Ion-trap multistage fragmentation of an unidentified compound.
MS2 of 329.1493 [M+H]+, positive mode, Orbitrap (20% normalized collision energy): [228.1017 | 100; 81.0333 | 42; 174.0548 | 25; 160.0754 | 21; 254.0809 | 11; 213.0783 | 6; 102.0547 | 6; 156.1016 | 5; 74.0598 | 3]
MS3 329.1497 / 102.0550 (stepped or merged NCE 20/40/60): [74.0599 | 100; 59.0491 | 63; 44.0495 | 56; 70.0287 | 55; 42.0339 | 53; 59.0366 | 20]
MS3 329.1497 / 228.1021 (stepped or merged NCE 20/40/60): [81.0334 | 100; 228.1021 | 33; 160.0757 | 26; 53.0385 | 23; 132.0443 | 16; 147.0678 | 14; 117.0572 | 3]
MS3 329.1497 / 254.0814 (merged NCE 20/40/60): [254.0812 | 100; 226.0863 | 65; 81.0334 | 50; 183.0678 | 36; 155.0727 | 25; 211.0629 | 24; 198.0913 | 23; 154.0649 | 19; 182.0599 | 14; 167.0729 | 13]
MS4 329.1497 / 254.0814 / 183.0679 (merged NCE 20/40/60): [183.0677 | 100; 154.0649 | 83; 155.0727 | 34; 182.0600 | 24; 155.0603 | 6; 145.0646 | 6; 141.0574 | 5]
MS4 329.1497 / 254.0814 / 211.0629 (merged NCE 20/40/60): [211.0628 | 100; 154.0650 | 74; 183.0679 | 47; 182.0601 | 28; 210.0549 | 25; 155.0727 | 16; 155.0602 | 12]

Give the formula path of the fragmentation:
C18H21N2O4+, minus C14H13NO2 gives C4H8NO2+
C18H21N2O4+, minus C3H9NO gives C15H12NO3+, minus C2H3O gives C13H9NO2+
{"formula": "C18H20N2O4", "smiles": "COCCN(Cc1ccoc1)C(=O)c1cc2ccc(OC)cc2[nH]1"}
